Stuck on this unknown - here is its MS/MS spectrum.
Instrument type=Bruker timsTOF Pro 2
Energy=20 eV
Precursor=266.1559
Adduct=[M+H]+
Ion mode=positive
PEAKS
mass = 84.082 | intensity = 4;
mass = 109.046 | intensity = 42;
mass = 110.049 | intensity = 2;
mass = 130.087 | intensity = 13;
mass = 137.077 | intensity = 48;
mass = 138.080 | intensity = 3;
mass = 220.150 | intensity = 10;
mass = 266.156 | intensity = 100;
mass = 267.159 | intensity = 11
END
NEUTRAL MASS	265.1478
PRECURSOR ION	C15H21FNO2+
FRAGMENTS	220.150 C14H19FN+; 137.077 C9H10F+; 130.087 C6H12NO2+; 109.046 C7H6F+; 84.082 C5H10N+
NEUTRAL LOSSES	CH2O2 (formic acid (or H2O + CO)) to 220.150
DIAGNOSTIC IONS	109.046 = fluorobenzyl; 84.082 = tetrahydropyridinium (piperidine type)
FORMULA	C15H20FNO2
RDBE	6
GROUPS	carboxylic acid, tertiary amine, benzene ring, piperidine, aryl fluoride
SMILES	CC(CN1CCCCC1C(=O)O)c1ccc(F)cc1
